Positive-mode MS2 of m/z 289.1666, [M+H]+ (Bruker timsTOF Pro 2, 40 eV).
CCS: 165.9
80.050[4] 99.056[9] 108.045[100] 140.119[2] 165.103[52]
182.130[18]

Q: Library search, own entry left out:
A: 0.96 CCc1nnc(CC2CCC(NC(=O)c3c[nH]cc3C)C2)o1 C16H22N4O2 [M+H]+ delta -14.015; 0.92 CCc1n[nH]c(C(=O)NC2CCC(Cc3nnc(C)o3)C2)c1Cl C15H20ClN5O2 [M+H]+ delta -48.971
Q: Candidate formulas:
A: C10H23F3N4S (-0.8 ppm), C15H20N4O2 (+2.4 ppm), C10H20F4N4O (+6.9 ppm), C8H17FN10O (+7.8 ppm); 15 CHNOPSFCl formulas within 10 ppm
Q: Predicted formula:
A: C15H20N4O2
Q: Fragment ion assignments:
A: 182.130 C9H16N3O+, 165.103 C9H13N2O+, 108.045 C6H6NO+, 99.056 C4H7N2O+, 80.050 C5H6N+
Q: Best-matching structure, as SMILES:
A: Cc1nnc(CC2CCC(NC(=O)c3c[nH]cc3C)C2)o1
